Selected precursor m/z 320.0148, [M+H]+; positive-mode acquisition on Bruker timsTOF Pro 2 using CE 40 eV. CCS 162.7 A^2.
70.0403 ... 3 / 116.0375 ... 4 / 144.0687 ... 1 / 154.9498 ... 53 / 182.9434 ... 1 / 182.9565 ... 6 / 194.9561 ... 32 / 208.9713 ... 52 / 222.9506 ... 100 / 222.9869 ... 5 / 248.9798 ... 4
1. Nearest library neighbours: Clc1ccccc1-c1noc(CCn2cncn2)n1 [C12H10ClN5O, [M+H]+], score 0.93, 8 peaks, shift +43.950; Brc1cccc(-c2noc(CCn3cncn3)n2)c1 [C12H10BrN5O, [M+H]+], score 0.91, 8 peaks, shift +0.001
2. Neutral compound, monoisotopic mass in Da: 319.0069
3. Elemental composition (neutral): C12H10BrN5O
4. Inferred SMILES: Brc1ccccc1-c1noc(CCn2cncn2)n1
